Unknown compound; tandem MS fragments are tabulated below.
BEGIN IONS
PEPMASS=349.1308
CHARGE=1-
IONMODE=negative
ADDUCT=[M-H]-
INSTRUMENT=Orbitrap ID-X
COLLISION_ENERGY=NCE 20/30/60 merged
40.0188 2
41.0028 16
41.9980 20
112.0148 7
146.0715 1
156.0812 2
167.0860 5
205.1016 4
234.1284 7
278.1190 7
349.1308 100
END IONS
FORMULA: C19H18N4O3
SMILES: O=C(NCCC(c1ccccc1)c1ccccc1)c1n[nH]c(=O)[nH]c1=O
